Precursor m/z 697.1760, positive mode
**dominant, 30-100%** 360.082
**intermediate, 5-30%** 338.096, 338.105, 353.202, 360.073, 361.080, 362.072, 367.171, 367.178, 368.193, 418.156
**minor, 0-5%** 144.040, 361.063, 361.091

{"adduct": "[2M+Na]+", "neutral_mass": "337.0919", "formula": "C15H19N3O2S2", "precursor_ion": "C30H38N6NaO4S4+", "instrument": "Bruker timsTOF Pro 2", "collision_energy": "20 eV", "ccs": "277.8"}
